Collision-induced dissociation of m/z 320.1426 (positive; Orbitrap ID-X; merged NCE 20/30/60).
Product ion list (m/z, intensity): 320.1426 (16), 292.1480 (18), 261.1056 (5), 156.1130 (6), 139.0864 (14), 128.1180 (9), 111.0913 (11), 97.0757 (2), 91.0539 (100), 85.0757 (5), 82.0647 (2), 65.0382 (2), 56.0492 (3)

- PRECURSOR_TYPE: [M+H]+
- What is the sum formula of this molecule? C16H21N3O2S
- Best-matching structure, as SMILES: O=C1CN(C2CN(C(=O)CSCc3ccccc3)C2)CCN1
